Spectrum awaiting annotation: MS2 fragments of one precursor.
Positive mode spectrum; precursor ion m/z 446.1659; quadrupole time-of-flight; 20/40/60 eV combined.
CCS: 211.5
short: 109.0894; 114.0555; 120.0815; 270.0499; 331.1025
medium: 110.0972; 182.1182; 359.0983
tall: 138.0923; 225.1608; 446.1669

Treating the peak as [M+H]+ leaves a neutral of 446.1659 - 1.0073 = 445.1586 Da.
Exam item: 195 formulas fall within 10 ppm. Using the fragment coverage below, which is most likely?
C14H24N9O6P -0.2 ppm, 100%
C15H23F4N5O6 +0.4 ppm, 100%
C20H26ClF2N3O4 +1.4 ppm, 100%
Tied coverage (C20H26ClF2N3O4 / C14H24N9O6P). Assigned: C20H26ClF2N3O4 | +1.4 ppm | RDBE 8
Top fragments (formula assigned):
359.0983 C16H18ClF2N2O3+, loss of morpholine (C4H9NO)
110.0972 C7H12N+, loss of C13H15ClF2N2O4
The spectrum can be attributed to N-[3-chloro-4-(difluoromethoxy)phenyl]-2-[4-(morpholine-4-carbonyl)piperidin-1-yl]propanamide, C20H26ClF2N3O4, CC(C(=O)Nc1ccc(OC(F)F)c(Cl)c1)N1CCC(C(=O)N2CCOCC2)CC1.
